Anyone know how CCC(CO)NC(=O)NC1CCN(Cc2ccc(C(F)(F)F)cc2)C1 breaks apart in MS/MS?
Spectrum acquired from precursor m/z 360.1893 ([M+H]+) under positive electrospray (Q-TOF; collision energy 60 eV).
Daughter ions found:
strong (>30%): 159.042 [C8H6F3+]
medium (5-30%): 109.045 [C7H6F+]
weak (<5%): 139.036
